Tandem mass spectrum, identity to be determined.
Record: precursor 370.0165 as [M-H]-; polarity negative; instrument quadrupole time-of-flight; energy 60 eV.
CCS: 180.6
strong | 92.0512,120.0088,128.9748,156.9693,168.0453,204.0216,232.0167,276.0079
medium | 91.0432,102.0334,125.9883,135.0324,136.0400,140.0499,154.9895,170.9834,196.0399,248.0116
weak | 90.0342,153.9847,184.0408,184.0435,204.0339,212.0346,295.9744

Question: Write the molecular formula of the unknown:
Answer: C15H14ClNO6S
Question: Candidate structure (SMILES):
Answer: COc1cc(S(=O)(=O)Nc2ccc(C(=O)O)cc2)c(OC)cc1Cl
Question: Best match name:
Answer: 4-(4-chloro-2,5-dimethoxybenzenesulfonamido)benzoic acid
